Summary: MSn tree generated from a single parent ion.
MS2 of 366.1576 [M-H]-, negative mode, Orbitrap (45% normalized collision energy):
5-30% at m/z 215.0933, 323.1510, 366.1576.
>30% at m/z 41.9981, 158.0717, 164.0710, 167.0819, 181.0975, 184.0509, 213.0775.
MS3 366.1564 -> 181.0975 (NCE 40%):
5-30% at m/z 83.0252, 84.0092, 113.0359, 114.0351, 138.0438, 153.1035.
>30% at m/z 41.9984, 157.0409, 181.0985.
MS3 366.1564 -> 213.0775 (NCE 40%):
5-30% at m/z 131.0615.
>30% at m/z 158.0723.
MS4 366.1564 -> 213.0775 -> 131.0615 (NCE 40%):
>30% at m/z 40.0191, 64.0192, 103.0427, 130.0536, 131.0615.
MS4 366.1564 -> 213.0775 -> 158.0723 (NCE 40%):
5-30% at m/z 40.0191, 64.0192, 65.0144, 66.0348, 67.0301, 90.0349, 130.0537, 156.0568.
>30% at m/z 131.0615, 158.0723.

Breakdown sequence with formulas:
C19H20N5O3- -(C10H7N3O)-> C9H13N2O2-
C19H20N5O3- -(C8H11NO2)-> C11H9N4O- -(C3H2N2O)-> C8H7N2-
C19H20N5O3- -(C8H11NO2)-> C11H9N4O- -(C2HNO)-> C9H8N3-
What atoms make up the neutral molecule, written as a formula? C19H21N5O3
Report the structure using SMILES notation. O=C(CN1C(=O)NC2(CCCCC2)C1=O)Nc1cccc(-c2cn[nH]c2)c1
